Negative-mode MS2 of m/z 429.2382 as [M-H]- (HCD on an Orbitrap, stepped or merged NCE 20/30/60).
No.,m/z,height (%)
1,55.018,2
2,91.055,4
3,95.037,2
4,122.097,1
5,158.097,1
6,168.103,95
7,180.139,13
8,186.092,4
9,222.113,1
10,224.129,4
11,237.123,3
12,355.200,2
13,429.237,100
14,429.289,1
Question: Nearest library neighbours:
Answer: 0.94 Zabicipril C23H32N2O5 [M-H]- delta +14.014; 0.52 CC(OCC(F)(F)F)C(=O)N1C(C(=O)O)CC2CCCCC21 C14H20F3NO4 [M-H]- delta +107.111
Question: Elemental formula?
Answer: C24H34N2O5
Question: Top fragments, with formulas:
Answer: 237.123 C12H17N2O3-; 224.129 C12H18NO3-; 186.092 C12H12NO-; 180.139 C11H18NO-; 168.103 C9H14NO2-; 91.055 C7H7-
Question: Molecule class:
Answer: Amino acids, peptides, and analogues
Question: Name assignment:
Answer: trandolapril
Question: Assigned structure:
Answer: CCOC(=O)C(CCc1ccccc1)NC(C)C(=O)N1C(C(=O)O)CC2CCCCC21
